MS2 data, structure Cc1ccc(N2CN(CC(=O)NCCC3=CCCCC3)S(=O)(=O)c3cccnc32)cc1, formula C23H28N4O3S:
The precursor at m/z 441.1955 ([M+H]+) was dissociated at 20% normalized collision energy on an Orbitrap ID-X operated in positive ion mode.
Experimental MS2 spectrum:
# mz intensity ion
441.1948 1.00 C23H29N4O3S+
333.1011 0.12 C15H17N4O3S+
261.0684 0.08 C13H13N2O2S+
249.0686 0.31 C12H13N2O2S+
247.0527 0.09 C12H11N2O2S+
243.0604 0.03
195.1486 0.08 C11H19N2O+
193.1329 0.13 C11H17N2O+
177.1380 0.06 C11H17N2+
109.1005 0.07 C8H13+
87.0550 0.05 C3H7N2O+
